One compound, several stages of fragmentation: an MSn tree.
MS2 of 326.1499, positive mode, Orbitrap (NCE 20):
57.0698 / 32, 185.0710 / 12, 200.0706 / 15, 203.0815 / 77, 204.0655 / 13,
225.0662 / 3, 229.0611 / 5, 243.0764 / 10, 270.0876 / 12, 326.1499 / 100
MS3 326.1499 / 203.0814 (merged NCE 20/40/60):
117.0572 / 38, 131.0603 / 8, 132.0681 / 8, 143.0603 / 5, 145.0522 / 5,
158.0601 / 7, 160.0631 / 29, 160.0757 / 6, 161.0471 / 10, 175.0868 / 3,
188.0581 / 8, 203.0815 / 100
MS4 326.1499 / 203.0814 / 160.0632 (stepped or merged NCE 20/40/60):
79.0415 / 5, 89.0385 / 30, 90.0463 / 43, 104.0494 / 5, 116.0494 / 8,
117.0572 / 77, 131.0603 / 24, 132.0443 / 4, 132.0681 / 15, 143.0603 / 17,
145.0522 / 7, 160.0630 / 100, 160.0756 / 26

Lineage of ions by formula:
C18H20N3O3+, minus C7H9NO gives C11H11N2O2+, minus C2H3O gives C9H8N2O+
1. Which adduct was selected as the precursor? [M+H]+
2. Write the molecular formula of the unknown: C18H19N3O3
3. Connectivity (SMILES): COc1ccc2nccc(C(=O)Nc3cc(C(C)(C)C)no3)c2c1
4. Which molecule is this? N-(3-tert-butyl-1,2-oxazol-5-yl)-6-methoxyquinoline-4-carboxamide
